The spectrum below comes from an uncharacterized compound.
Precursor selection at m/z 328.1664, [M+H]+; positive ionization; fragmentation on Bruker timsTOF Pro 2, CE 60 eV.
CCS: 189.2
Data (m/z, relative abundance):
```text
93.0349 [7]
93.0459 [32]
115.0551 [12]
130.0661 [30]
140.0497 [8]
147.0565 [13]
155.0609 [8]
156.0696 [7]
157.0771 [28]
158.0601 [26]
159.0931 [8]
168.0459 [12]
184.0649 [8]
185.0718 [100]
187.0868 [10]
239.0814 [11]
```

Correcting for [M+H]+, the parent compound comes out at 328.1664 - 1.0073 = 327.1591 Da.
Exam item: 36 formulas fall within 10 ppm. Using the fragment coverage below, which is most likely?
C9H23FN7O3P +2.2 ppm, 90%
C18H21N3O3 +2.5 ppm, 100%
C16H18FN7 -5.0 ppm, 94%
Evidence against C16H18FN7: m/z 93.0349 is matched only by C6H5O+ from C18H21N3O3.
Top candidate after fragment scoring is C18H21N3O3 at +2.5 ppm with RDBE 10.
Which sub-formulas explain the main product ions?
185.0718 C11H9N2O+, loss of C7H13NO2
158.0601 C10H8NO+, loss of C8H14N2O2
157.0771 C10H9N2+, loss of C8H13NO3
147.0565 C8H7N2O+, loss of C10H15NO2
93.0459 C5H5N2+, loss of C13H17NO3
The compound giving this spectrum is 3-{[5-(2-ethylbutanamido)pyridin-2-yl]oxy}benzamide, C18H21N3O3, SMILES CCC(CC)C(=O)Nc1ccc(Oc2cccc(C(N)=O)c2)nc1.
